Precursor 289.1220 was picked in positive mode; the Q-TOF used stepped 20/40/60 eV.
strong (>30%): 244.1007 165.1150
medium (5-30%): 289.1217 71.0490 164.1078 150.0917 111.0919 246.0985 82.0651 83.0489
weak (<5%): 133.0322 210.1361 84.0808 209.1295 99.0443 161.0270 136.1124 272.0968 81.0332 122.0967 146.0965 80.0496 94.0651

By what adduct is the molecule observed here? [M+H]+. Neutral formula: C12H20N2O4S. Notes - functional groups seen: amide, pyrrolidine. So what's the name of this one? 1-(1-methanesulfonylcyclobutanecarbonyl)-3-methylpyrrolidine-3-carboxamide. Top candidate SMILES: C1(C(=O)N2CCC(C)(C(N)=O)C2)(S(C)(=O)=O)CCC1.
